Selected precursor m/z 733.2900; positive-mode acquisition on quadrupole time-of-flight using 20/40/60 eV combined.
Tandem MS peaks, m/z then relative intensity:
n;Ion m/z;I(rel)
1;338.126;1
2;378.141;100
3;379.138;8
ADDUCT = [2M+Na]+
FORMULA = C17H20F3N3O2
